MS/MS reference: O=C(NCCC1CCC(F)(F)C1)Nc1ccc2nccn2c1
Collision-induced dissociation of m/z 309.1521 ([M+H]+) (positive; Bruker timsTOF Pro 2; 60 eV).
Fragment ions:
strong (>30%): 119.024 160.051 [C8H6N3O+]
medium (5-30%): 91.029 117.045 [C7H5N2+] 134.072 [C7H8N3+]
weak (<5%): 76.018 93.045 [C5H5N2+] 105.045 132.056 [C7H6N3+]
Collision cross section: 177.8
